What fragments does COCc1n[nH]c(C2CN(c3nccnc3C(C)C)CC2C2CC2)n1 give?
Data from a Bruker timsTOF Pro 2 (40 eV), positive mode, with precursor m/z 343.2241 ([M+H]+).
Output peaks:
strong (>30%): 162.1031 [C9H12N3+] 150.1031 [C8H12N3+] 230.1663 [C14H20N3+] 188.1186 [C11H14N3+] 257.1767
medium (5-30%): 133.0663 147.0823 174.1031 [C10H12N3+] 121.0767 [C7H9N2+] 343.2254 [C18H27N6O+] 200.1168 160.0873 [C9H10N3+] 123.0921 [C7H11N2+] 148.0876 [C8H10N3+] 228.1502 [C14H18N3+]
